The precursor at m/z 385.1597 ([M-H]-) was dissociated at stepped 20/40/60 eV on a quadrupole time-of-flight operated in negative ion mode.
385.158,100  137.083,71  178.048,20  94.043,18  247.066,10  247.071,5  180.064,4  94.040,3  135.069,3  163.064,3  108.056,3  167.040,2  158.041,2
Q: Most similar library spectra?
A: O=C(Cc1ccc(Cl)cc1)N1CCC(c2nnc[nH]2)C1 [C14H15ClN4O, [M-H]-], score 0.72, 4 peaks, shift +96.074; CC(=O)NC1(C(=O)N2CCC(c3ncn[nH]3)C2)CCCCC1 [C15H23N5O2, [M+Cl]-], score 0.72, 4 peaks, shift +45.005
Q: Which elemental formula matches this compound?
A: C19H20F2N6O
Q: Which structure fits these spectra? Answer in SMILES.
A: Cc1nn(-c2ccc(F)cc2F)c(C)c1CC(=O)NCCNc1ncccn1
Q: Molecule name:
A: 2-[1-(2,4-difluorophenyl)-3,5-dimethyl-1H-pyrazol-4-yl]-N-{2-[(pyrimidin-2-yl)amino]ethyl}acetamide
